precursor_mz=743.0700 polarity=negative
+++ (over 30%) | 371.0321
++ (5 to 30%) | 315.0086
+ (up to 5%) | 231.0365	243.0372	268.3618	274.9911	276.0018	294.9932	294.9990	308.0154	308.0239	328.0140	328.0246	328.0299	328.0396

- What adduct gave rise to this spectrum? [2M-H]-
- If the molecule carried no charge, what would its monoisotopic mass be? 372.0392
- Which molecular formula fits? C15H11F3N2O4S
- Name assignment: 2,3,4-trifluoro-N-(2-methyl-3-oxo-3,4-dihydro-2H-1,4-benzoxazin-6-yl)benzene-1-sulfonamide
- Proposed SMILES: CC1Oc2ccc(NS(=O)(=O)c3ccc(F)c(F)c3F)cc2NC1=O
- Which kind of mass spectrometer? Bruker timsTOF Pro 2
- Collision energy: stepped 20/40/60 eV
- Collision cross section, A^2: 249.0
